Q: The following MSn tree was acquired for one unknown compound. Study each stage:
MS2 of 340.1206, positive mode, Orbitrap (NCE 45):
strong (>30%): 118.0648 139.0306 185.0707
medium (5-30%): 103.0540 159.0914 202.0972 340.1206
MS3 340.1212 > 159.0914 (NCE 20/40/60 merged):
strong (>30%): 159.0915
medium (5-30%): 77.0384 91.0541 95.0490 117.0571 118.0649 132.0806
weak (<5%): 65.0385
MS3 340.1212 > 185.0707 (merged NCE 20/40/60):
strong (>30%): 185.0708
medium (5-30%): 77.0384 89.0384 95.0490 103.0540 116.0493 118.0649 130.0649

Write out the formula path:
C19H19ClN3O+ -(C9H8ClNO)-> C10H11N2+
C19H19ClN3O+ -(C8H10ClN)-> C11H9N2O+
ADDUCT	[M+H]+
FORMULA	C19H18ClN3O
SMILES	c1cc(C(C)NC(=O)c2cnn(-c3ccccc3)c2C)ccc1Cl
